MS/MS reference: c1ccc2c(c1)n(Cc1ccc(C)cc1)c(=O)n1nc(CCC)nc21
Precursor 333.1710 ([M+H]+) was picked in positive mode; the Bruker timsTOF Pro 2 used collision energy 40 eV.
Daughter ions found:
77.040 5 C6H5+
79.055 5 C6H7+
103.055 5 C8H7+
105.071 100 C8H9+
229.109 17 C12H13N4O+
Collision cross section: 184.7
